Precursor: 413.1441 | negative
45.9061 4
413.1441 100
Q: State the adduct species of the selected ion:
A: [M-H]-
Q: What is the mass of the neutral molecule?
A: 414.1515
Q: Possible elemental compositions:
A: C18H21F3N4O4 (-0.3 ppm), C9H20F6N10S (+4.0 ppm), C15H28ClF5N2OS (-4.2 ppm); 86 CHNOPSFCl formulas within 5 ppm
Q: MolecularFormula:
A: C18H21F3N4O4
Q: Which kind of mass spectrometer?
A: Orbitrap ID-X
Q: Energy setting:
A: NCE 20%
